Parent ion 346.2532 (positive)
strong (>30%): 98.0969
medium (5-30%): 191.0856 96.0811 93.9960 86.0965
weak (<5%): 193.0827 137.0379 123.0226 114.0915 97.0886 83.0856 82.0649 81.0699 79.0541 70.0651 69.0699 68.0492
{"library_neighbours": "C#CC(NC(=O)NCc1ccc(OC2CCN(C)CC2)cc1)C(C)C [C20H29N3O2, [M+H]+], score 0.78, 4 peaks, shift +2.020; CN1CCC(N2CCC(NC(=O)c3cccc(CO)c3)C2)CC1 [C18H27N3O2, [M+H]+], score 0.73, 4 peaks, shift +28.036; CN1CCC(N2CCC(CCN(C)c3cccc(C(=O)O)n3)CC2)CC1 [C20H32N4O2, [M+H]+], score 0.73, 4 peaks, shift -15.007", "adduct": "[M+H]+", "candidate_formulas": "C22H32FNO (-2.5 ppm), C17H35N3O2S (+2.7 ppm), C19H36ClNO2 (+7.1 ppm), C14H31N7O3 (-8.4 ppm), C17H32FN3O3 (+9.1 ppm); 12 CHNOPSFCl formulas within 10 ppm", "formula": "C17H35N3O2S", "fragments": "98.0969 C6H12N+; 97.0886 C6H11N+; 96.0811 C6H10N+; 93.9960 CH4NO2S+; 86.0965 C5H12N+", "smiles": "CCN(CC)CC1CCN(S(=O)(=O)N(C)C2CCCCC2)CC1", "name": "N-cyclohexyl-4-[(diethylamino)methyl]-N-methylpiperidine-1-sulfonamide", "instrument": "Bruker timsTOF Pro 2", "collision_energy": "60 eV", "ccs": "182.6"}
